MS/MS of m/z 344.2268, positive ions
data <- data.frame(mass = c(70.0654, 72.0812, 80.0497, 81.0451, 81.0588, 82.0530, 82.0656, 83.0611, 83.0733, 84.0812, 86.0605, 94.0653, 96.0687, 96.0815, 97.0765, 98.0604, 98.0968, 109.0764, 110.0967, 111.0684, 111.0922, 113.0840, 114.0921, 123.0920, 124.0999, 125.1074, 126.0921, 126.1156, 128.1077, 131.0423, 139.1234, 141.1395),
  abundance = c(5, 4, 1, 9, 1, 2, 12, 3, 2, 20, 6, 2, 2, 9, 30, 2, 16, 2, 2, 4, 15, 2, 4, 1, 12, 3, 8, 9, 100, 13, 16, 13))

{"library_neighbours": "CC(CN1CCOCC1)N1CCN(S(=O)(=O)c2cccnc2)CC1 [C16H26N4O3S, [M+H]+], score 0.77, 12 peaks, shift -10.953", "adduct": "[M+H]+", "neutral_mass": "343.2184", "candidate_formulas": "C13H28F3N5O2 (0.0 ppm), C16H30FN5S (-3.1 ppm), C16H27F2N5O (+3.4 ppm), C18H33NO3S (+4.1 ppm), C15H29N5O4 (-7.1 ppm); 14 CHNOPSFCl formulas within 10 ppm", "formula": "C16H27F2N5O", "fragments": "139.1234 C8H15N2+; 128.1077 C7H14NO+; 98.0968 C6H12N+; 97.0765 C5H9N2+; 84.0812 C5H10N+", "smiles": "C1CN(C(C)CN2CCOCC2)CCN1Cc1nccn1C(F)F", "instrument": "Bruker timsTOF Pro 2", "collision_energy": "60 eV", "ccs": "178.1"}
